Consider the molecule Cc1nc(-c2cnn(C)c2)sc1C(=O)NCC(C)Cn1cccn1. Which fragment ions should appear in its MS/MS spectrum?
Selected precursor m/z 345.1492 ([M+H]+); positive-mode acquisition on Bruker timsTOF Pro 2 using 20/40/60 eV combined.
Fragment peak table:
**abundant (above 30% of base peak)** 178.045, 206.039
**less abundant (5-30%)** 123.093, 137.018, 166.099, 180.060, 277.112, 345.150
Ion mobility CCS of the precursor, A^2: 186.7
